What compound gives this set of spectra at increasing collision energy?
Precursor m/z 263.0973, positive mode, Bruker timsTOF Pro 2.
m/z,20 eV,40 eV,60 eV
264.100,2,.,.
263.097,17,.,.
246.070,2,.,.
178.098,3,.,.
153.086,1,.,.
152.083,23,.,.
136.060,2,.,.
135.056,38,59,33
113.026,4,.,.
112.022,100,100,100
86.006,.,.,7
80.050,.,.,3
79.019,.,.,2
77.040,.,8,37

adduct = [M+H]+
formula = C12H14N4OS
smiles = CC(NC(=O)c1cc(C2CC2)[nH]n1)c1nccs1
